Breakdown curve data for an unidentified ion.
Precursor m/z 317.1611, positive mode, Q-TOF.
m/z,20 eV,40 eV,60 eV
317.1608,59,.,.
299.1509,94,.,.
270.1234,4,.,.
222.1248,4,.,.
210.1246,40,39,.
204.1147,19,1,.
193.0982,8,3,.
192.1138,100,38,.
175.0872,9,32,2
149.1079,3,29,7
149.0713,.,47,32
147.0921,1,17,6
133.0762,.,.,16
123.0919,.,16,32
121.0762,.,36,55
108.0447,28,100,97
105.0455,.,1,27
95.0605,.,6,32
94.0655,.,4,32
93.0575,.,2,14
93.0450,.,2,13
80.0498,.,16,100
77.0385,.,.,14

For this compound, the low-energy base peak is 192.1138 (C10H14N3O+) and the high-energy base peak is 80.0498 (C5H6N+).
adduct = [M+H]+
fragments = 299.1509 C16H19N4O2+; 210.1246 C10H16N3O2+; 204.1147 C11H14N3O+; 192.1138 C10H14N3O+; 175.0872 C10H11N2O+; 149.1079 C9H13N2+; 149.0713 C8H9N2O+; 147.0921 C9H11N2+
formula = C16H20N4O3
smiles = CC1Cc2c(nn(C)c2C(=O)NCc2ccc(O)nc2)C(C)O1
